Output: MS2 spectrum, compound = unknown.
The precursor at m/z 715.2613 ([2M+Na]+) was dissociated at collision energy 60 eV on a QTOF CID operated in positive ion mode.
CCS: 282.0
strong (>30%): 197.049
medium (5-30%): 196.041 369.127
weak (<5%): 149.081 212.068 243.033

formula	C18H22N2O3S
groups	amide, benzene ring
smiles	Cc1ccc(-c2nc(CS(=O)CC(=O)NC3CCCC3)co2)cc1
